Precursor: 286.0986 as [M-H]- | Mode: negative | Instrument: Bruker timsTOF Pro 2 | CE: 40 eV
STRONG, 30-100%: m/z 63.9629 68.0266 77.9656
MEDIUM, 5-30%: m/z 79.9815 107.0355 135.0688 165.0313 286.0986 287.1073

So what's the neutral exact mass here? 287.1052. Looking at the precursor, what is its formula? C10H16N5O3S-. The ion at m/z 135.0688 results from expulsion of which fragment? C4H9NO3S. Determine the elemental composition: C10H17N5O3S. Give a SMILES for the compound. O=S(=O)(NC1CCCn2ncnc21)N1CCOCC1.
